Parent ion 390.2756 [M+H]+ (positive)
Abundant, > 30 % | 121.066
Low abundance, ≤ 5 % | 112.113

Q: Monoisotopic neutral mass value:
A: 389.2678
Q: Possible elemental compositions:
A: C22H35N3O3 (+1.2 ppm), C20H37F2N3S (+1.8 ppm), C17H36ClN7O (+3.4 ppm); 22 CHNOPSFCl formulas within 10 ppm
Q: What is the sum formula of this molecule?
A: C22H35N3O3
Q: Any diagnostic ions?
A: 121.066 = methoxybenzyl
Q: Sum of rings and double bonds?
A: 7
Q: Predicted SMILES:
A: COc1ccc(CN2CCC(CNC(=O)N3CCCC3C(C)(C)O)CC2)cc1
Q: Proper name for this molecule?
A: 2-(2-hydroxypropan-2-yl)-N-({1-[(4-methoxyphenyl)methyl]piperidin-4-yl}methyl)pyrrolidine-1-carboxamide
Q: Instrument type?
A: Bruker timsTOF Pro 2
Q: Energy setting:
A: 40 eV
Q: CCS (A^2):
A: 198.3
